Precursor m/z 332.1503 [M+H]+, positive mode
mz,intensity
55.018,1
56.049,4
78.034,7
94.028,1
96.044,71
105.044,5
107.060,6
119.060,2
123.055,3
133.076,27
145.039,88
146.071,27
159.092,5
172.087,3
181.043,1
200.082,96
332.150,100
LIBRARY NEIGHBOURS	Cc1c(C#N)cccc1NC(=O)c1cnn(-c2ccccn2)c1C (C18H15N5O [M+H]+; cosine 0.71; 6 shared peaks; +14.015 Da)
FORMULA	C19H17N5O
FRAGMENTS	200.082 C11H10N3O+, 159.092 C10H11N2+, 146.071 C8H8N3+, 145.039 C8H5N2O+, 133.076 C8H9N2+
SMILES	Cc1nc2ccccc2n1C1CN(c2cc(=O)n3ccccc3n2)C1
INSTRUMENT	Orbitrap ID-X
COLLISION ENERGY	NCE 20/30/60 merged
